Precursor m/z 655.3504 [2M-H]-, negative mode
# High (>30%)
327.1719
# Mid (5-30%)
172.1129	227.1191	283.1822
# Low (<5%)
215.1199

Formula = C19H24N2O3
Precursor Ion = C38H47N4O6-
Smiles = CC(C)Cn1cc(C(=O)N2CCC(C(=O)O)CC2)c2ccccc21
Instrument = Bruker timsTOF Pro 2
Collision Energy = 60 eV
Ccs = 251.9
